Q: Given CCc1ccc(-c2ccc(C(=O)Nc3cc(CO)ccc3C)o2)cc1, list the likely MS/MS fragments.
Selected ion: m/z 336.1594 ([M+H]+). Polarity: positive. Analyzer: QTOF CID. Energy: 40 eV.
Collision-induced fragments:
199.0763 : 999, 184.0763 : 34, 146.0601 : 99, 143.0861 : 807, 133.0649 : 91, 128.0627 : 30, 105.0703 : 23, 79.0546 : 38
